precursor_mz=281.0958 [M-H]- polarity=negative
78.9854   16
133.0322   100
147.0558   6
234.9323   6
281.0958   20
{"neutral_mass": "282.1038", "candidate_formulas": "C8H19ClN6OS (+0.4 ppm), C7H19N6O2PS (+1.0 ppm), C10H16F2N2O5 (+1.2 ppm), C13H18N2O3S (-2.6 ppm), C15H19ClO3 (+2.9 ppm); 15 CHNOPSFCl formulas within 5 ppm", "formula": "C13H18N2O3S", "precursor_ion": "C13H17N2O3S-", "smiles": "CS(=O)(=O)C1(C(=O)NC(C)c2cccnc2)CCC1", "instrument": "Orbitrap ID-X", "collision_energy": "20% (normalized)"}
